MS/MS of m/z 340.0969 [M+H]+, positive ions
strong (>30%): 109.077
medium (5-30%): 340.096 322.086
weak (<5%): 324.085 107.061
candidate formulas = C14H17N3O5S (+2.2 ppm), C19H14FNO4 (-3.1 ppm), C17H13F4NO2 (+4.1 ppm), C7H20ClF2N7S2 (+5.3 ppm), C18H9N7O (+8.2 ppm); 85 CHNOPSFCl formulas within 10 ppm
formula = C14H17N3O5S
fragments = 322.086 C14H16N3O4S+, 109.077 C6H9N2+
neutral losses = H2O (water) to 322.086
groups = carboxylic acid, methoxy, sulfonamide, benzene ring, pyrazole
smiles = N(Cc1cc(CC)n[nH]1)S(=O)(=O)c1ccc(OC)c(C(=O)O)c1
instrument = Bruker timsTOF Pro 2
collision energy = 20 eV
ccs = 173.4
